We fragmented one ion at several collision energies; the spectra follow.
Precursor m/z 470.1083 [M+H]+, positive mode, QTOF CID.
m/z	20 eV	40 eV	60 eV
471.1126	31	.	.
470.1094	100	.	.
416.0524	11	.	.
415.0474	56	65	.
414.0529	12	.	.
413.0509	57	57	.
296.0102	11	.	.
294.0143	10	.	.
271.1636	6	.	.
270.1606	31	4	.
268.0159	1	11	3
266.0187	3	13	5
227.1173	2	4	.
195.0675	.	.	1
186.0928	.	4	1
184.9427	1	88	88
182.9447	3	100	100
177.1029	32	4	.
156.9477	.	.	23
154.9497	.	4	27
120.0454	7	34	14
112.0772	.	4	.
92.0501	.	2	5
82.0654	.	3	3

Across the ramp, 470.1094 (C23H25BrN3O3+) is the base peak at the low end and 182.9447 (C7H4BrO+) at the high end.
Q: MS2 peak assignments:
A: 413.0509 C20H18BrN2O3+, 294.0143 C13H13BrNO2+, 270.1606 C16H20N3O+, 266.0187 C12H13BrNO+, 182.9447 C7H4BrO+, 177.1029 C10H13N2O+, 154.9497 C6H4Br+, 120.0454 C7H6NO+
Q: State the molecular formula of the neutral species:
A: C23H24BrN3O3
Q: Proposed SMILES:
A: O=C(NC1CC1)c1cccc(NC(=O)C2CCN(C(=O)c3ccc(Br)cc3)CC2)c1
